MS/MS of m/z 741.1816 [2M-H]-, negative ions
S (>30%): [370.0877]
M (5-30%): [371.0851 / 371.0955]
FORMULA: C18H17N3O4S
INSTRUMENT: Bruker timsTOF Pro 2
COLLISION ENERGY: 20 eV
CCS: 258.1
